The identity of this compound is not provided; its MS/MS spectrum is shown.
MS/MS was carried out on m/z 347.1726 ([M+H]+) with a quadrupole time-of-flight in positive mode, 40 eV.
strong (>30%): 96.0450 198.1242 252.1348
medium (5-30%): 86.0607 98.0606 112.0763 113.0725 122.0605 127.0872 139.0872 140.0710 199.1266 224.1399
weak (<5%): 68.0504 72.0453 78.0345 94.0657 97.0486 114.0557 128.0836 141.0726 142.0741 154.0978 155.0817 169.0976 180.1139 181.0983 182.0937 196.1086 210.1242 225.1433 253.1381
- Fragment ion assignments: 252.1348 C12H18N3O3+, 198.1242 C9H16N3O2+, 96.0450 C5H6NO+
- Which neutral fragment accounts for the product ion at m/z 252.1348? C5H5NO
- what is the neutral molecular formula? C17H22N4O4
- Molecule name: 1-{2-[5-(propan-2-yl)-1,3,4-oxadiazol-2-yl]morpholin-4-yl}-2-(pyridin-3-yloxy)propan-1-one
- Proposed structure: CC(Oc1cccnc1)C(=O)N1CCOC(c2nnc(C(C)C)o2)C1
